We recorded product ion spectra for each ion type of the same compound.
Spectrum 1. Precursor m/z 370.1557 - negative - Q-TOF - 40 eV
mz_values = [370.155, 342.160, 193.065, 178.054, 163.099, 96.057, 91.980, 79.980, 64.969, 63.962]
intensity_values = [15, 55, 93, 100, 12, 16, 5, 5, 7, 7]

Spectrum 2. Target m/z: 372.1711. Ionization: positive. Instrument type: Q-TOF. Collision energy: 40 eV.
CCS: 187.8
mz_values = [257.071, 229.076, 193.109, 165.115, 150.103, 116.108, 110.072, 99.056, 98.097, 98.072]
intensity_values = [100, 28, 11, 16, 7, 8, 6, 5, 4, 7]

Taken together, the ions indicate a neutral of 371.1630 from 370.1557 as [M-H]-; 371.1638 from 372.1711 as [M+H]+.
{"formula": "C15H25N5O4S", "fragments": "from the [M+H]+ precursor, 257.071 C9H13N4O3S+; 229.076 C8H13N4O2S+; 193.109 C9H13N4O+; 165.115 C8H13N4+; 116.108 C6H14NO+", "smiles": "CC1CN(S(=O)(=O)NC2CCCN(c3ccnn3C)C2=O)CC(C)O1"}
